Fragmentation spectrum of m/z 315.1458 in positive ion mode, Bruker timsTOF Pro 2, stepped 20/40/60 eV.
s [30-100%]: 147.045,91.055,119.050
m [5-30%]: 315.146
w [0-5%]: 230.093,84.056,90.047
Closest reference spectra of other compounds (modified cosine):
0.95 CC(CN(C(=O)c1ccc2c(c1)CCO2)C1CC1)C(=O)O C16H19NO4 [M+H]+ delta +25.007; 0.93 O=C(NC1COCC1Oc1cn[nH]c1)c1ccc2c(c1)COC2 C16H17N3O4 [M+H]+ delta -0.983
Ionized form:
[M+H]+
Mass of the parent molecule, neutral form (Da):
314.1379
Formulas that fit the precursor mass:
C11H21F3N4OS (-0.9 ppm), C16H18N4O3 (+2.0 ppm), C15H22O7 (+6.3 ppm); 41 CHNOPSFCl formulas within 10 ppm
Top-ranked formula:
C16H18N4O3
Putative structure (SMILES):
c1(C(=O)N2CCOCC2c2ncnn2C)ccc2c(c1)COC2
Substance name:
4-(1,3-dihydro-2-benzofuran-5-carbonyl)-3-(1-methyl-1H-1,2,4-triazol-5-yl)morpholine
